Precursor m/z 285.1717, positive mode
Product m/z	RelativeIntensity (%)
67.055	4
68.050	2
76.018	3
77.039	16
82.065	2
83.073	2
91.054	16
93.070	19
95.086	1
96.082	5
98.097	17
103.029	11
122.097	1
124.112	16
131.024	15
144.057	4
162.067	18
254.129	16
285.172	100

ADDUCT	[M+H]+
CANDIDATE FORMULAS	C8H22ClFN8 (+1.5 ppm), C16H20N4O (+2.5 ppm), C8H24N6O3S (+4.8 ppm); 16 CHNOPSFCl formulas within 10 ppm
FORMULA	C16H20N4O
FRAGMENTS	254.129 C15H16N3O+, 162.067 C8H8N3O+, 131.024 C7H3N2O+, 124.112 C8H14N+, 98.097 C6H12N+, 93.070 C7H9+, 91.054 C7H7+, 77.039 C6H5+
NAME	4-cyano-N-methyl-N-{8-methyl-8-azabicyclo[3.2.1]octan-3-yl}pyridine-3-carboxamide
SMILES	CN(C(=O)c1cnccc1C#N)C1CC2CCC(C1)N2C
INSTRUMENT	Bruker timsTOF Pro 2
COLLISION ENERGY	20/40/60 eV combined
CCS	169.4
